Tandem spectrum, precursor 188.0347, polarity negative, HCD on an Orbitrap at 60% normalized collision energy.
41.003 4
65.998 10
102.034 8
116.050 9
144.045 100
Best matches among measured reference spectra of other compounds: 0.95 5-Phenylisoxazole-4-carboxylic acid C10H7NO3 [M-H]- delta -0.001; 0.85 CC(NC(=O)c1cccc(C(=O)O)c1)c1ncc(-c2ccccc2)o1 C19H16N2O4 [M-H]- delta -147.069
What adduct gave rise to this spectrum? [M-H]-
Formulas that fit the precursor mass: C5H8ClN5O (+1.3 ppm), C8H9F2NS (-2.1 ppm), C10H7NO3 (-3.3 ppm), C5H7F4NO2 (+3.6 ppm)
Molecular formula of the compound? C10H7NO3
Write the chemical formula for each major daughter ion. 144.045 C9H6NO-, 116.050 C8H6N-
What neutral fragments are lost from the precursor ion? CO2 (carbon dioxide) to 144.045
What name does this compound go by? kynurenic acid
Elucidated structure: O=C(O)c1cc(=O)c2ccccc2[nH]1
Which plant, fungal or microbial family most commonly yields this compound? Hominidae
